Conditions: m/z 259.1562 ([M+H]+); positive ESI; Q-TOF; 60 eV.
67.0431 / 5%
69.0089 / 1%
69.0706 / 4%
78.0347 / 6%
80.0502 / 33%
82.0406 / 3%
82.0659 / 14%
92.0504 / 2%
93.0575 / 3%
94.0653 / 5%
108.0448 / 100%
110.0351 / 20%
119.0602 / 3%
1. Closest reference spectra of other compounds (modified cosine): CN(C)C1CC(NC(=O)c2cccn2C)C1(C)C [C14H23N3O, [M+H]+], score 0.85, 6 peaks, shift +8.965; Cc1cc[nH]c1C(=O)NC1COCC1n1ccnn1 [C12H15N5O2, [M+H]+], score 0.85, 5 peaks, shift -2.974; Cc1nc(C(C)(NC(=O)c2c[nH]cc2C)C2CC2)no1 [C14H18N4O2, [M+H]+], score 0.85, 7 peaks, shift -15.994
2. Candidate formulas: C11H19FN4O2 (-1.1 ppm), C14H18N4O (+3.3 ppm), C7H15FN10 (+9.3 ppm); 11 CHNOPSFCl formulas within 10 ppm
3. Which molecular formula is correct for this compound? C14H18N4O
4. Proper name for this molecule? N-[1-(1-cyclopropylethyl)-1H-pyrazol-4-yl]-1-methyl-1H-pyrrole-2-carboxamide
5. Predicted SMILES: CC(C1CC1)n1cc(NC(=O)c2cccn2C)cn1
